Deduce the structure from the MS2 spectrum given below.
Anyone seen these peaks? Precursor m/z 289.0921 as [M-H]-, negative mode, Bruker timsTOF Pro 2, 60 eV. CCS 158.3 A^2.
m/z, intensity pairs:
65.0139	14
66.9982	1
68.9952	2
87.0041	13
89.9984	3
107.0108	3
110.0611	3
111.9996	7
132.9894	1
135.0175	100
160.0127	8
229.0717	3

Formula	C11H13F3N4O2
Smiles	NC(=O)C1CCCN(C(=O)c2cc(C(F)(F)F)[nH]n2)C1
Name	1-[3-(trifluoromethyl)-1H-pyrazole-5-carbonyl]piperidine-3-carboxamide
